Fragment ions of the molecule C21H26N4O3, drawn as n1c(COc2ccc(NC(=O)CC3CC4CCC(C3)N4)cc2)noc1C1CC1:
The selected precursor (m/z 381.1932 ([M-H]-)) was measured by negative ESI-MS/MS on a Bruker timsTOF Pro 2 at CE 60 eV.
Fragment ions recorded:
- abundant (>30%): 134.025 [C7H4NO2-]
- less abundant (5-30%): 78.035 [C5H4N-]	106.029 [C6H4NO-]	133.066 [C9H9O-]	158.037 [C8H4N3O-]
- low abundance (<5%): 107.037	158.043
Collision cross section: 204.5
